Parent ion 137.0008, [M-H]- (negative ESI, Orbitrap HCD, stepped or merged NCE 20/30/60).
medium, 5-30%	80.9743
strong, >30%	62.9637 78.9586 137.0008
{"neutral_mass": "138.0082", "formula": "C3H7O4P", "fragments": "80.9743 H2O3P-; 78.9586 O3P-; 62.9637 O2P-", "name": "Fosfomycin", "smiles": "CC1OC1P(=O)(O)O", "reported_from": "Streptomyces wedmorensis, Streptomyces fradiae, Pseudomonas syringae, Streptomyces viridiflavus and 4 more"}
